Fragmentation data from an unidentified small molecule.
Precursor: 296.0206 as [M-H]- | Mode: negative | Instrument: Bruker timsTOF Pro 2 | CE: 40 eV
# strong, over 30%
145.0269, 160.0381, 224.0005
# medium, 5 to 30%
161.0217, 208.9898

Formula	C10H10F3NO4S
Name	2-[3-(trifluoromethyl)benzenesulfonamido]propanoic acid
Smiles	OC(=O)C(C)NS(=O)(=O)c1cccc(C(F)(F)F)c1
